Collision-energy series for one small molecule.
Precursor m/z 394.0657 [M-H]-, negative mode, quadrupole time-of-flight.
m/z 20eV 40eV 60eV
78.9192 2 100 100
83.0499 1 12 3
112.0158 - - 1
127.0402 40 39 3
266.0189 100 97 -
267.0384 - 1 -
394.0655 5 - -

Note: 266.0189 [C12H13BrNO-] is the top peak at low CE, replaced by 78.9192 [Br-] once the energy is high.
1. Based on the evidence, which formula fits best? C18H22BrNO4
2. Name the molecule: 4-{6-bromo-1,2-dihydrospiro[indole-3,4'-oxan]-1-yl}-2,2-dimethyl-4-oxobutanoic acid
3. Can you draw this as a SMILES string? CC(C)(CC(=O)N1CC2(CCOCC2)c2ccc(Br)cc21)C(=O)O
